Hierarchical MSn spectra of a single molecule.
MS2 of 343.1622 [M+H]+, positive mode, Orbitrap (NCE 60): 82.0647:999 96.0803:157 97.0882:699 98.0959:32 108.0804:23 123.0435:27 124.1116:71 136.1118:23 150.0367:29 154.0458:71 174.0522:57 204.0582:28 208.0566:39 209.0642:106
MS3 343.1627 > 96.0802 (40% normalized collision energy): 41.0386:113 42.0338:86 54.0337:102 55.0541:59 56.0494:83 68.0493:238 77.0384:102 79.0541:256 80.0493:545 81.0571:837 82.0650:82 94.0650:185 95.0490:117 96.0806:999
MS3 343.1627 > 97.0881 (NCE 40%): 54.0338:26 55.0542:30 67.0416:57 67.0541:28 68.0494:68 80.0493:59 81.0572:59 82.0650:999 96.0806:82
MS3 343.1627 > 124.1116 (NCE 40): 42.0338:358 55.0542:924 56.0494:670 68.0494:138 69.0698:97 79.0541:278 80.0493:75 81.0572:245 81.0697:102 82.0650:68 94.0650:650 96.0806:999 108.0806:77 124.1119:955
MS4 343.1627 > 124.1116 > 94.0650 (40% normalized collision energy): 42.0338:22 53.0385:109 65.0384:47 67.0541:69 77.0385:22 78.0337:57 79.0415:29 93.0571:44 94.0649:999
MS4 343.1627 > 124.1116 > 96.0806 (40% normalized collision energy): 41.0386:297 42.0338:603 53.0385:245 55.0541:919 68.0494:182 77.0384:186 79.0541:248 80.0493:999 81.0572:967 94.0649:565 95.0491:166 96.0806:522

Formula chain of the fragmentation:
C17H22F3N2O2+ -(C11H12F3NO2)-> C6H10N+
C17H22F3N2O2+ -(C11H11F3NO2)-> C6H11N+
C17H22F3N2O2+ -(C9H8F3NO2)-> C8H14N+ -(C2H6)-> C6H8N+
C17H22F3N2O2+ -(C9H8F3NO2)-> C8H14N+ -(C2H4)-> C6H10N+
1. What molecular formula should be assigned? C17H21F3N2O2
2. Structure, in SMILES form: CC1(O)CCCN(C2CCN(c3ccccc3C(F)(F)F)C2=O)C1
